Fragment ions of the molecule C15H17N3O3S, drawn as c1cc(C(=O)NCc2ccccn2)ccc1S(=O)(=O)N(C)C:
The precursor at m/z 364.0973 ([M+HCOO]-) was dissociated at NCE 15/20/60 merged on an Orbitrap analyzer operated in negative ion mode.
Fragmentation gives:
44.9977=42; 63.9622=7; 64.9700=3; 108.0125=19; 133.0405=3; 139.9939=14; 141.0016=20; 318.0915=100
